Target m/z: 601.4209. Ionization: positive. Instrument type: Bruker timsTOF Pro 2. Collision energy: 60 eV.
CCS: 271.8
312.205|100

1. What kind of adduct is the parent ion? [2M+Na]+
2. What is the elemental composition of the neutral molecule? C17H27N3O
